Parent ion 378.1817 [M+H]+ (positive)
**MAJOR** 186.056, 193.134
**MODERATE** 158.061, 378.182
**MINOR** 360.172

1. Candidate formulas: C16H28ClF4NO2 (-0.1 ppm), C22H23N3O3 (+1.3 ppm), C10H29FN7O3PS (-8.0 ppm); 74 CHNOPSFCl formulas within 10 ppm
2. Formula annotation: C22H23N3O3
3. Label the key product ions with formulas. 193.134 C11H17N2O+, 186.056 C11H8NO2+, 158.061 C10H8NO+
4. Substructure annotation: amide, aniline nitrogen, benzene ring, pyridine, morpholine
5. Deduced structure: Cc1c(NC(=O)Cc2cc3ccccc3[nH]c2=O)cccc1N1CCOCC1
6. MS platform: Bruker timsTOF Pro 2
7. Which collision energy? 20 eV
8. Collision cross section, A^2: 194.9
